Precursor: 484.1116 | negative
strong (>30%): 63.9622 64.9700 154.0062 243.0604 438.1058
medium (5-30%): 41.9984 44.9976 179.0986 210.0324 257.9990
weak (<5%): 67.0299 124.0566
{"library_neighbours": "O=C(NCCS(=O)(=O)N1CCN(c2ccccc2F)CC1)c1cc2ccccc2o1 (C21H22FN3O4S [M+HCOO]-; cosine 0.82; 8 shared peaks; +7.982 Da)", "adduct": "[M+HCOO]-", "neutral_mass": "439.1133", "candidate_formulas": "C20H23ClFN3O3S (+0.3 ppm), C12H19ClFN9O6 (+0.7 ppm), C23H19ClF5N (+1.8 ppm), C21H15F6N3O (+3.3 ppm), C13H26Cl2F2N5O3P (+3.6 ppm); 127 CHNOPSFCl formulas within 5 ppm", "formula": "C20H23ClFN3O3S", "neutral_losses": "CH2O2 (formic acid from the adduct) to 438.1058", "smiles": "O=C(NCCCS(=O)(=O)N1CCN(c2ccc(F)cc2)CC1)c1ccc(Cl)cc1", "instrument": "Orbitrap ID-X, MSn scans merged into one pseudo-MS2", "collision_energy": "NCE 15/20/40/60 merged"}
